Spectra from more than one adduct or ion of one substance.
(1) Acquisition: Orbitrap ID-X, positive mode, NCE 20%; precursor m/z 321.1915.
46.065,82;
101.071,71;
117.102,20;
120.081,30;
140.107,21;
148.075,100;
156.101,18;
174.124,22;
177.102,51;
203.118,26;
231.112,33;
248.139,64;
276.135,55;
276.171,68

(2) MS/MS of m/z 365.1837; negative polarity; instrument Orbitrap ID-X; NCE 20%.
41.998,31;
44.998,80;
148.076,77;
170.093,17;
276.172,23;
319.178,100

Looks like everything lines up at 320.1842 from 321.1915 as [M+H]+, 320.1855 from 365.1837 as [M+HCOO]- neutral.
FORMULA: C16H24N4O3
FRAGMENTS: from the [M+H]+ precursor, 276.171 C15H22N3O2+; 248.139 C13H18N3O2+; 148.075 C9H10NO+; 101.071 C4H9N2O+; 46.065 C2H8N+
SMILES: CC(NC(=O)CNC(C)(C(N)=O)c1ccccc1)C(=O)N(C)C
